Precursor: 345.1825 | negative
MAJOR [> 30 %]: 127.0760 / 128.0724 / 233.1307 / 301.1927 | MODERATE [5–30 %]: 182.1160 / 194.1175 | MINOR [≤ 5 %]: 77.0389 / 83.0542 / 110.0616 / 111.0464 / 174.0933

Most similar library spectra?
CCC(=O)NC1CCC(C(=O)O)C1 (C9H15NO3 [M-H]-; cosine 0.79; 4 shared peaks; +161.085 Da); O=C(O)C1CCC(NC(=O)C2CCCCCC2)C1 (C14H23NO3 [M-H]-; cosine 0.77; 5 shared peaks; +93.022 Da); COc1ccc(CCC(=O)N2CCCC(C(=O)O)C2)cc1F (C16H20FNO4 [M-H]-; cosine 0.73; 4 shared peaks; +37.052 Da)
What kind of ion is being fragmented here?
[M-H]-
Which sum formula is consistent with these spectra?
C19H26N2O4
Degree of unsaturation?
8
Anyone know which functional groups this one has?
carboxylic acid; amide; tertiary amine; benzene ring; piperidine
Output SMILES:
O=C(NC1(C(=O)O)CCCN(Cc2ccccc2)C1)C1CCCCO1
Which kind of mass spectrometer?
Bruker timsTOF Pro 2
Energy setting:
40 eV
CCS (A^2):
190.4
